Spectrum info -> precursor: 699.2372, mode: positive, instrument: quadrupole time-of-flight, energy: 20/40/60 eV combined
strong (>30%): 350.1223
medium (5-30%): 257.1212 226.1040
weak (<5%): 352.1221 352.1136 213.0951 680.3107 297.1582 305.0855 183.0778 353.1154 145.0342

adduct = [2M+H]+
formula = C18H20FNO3S
fragments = 350.1223 C18H21FNO3S+
smiles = C1CN(c2ccc(S(=O)(=O)CC)cc2)CC(c2cccc(F)c2)O1
